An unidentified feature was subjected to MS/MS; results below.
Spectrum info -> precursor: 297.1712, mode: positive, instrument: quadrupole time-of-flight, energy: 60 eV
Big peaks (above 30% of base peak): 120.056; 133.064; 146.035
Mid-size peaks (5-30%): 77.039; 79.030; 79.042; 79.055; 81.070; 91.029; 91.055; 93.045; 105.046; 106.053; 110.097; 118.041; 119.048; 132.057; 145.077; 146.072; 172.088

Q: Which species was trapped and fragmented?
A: [M+H]+
Q: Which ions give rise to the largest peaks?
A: 146.035 C7H4N3O+; 133.064 C9H9O+; 120.056 C6H6N3+
Q: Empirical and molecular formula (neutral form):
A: C17H20N4O
Q: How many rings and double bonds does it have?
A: 10
Q: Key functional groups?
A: amide, pyrrolidine, imidazole
Q: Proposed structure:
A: O=C(c1cnc2cccnn12)N1CC(C2CC2)CC1C1CC1
